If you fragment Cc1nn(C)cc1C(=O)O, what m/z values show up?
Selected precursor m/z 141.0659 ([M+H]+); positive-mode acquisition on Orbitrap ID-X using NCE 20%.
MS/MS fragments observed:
56.049 14
70.065 2
82.028 3
97.076 58
141.065 100
